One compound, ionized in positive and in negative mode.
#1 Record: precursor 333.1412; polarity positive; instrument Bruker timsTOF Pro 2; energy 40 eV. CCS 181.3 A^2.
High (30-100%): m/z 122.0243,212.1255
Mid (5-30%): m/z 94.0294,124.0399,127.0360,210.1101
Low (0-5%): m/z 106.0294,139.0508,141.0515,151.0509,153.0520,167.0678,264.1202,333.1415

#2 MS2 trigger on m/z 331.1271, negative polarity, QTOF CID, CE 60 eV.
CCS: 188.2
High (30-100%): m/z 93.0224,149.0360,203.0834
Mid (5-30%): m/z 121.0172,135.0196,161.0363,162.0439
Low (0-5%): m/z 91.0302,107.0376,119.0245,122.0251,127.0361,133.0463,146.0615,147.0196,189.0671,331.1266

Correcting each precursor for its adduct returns 332.1339 from 333.1412 as [M+H]+; 332.1344 from 331.1271 as [M-H]-.
Which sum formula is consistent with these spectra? C18H18F2N2O2. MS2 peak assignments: from the [M-H]- precursor, 203.0834 C11H11N2O2-, 162.0439 C8H6N2O2-, 161.0363 C8H5N2O2-, 149.0360 C7H5N2O2-, 93.0224 C5H3NO-. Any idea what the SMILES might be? O=C(c1ccc(O)nc1)N1CCC(Cc2cccc(F)c2F)CC1. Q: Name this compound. 5-{4-[(2,3-difluorophenyl)methyl]piperidine-1-carbonyl}pyridin-2-ol.
